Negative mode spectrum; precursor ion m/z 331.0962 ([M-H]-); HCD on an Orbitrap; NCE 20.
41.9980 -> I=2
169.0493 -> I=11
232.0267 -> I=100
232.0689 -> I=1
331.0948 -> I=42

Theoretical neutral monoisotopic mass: 332.1042. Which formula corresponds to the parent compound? C13H20N2O6S. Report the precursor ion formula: C13H19N2O6S-. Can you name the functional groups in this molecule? ester; sulfonamide; urea; furan. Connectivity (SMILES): CCCCNC(=O)NS(=O)(=O)c1ccc(C(=O)OC(C)C)o1.
